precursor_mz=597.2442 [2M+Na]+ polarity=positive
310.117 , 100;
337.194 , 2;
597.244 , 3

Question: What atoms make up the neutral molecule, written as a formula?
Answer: C15H17N3O3
Question: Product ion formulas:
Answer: 310.117 C15H17N3NaO3+
Question: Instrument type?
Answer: Bruker timsTOF Pro 2
Question: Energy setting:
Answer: 20 eV
Question: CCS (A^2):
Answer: 243.8
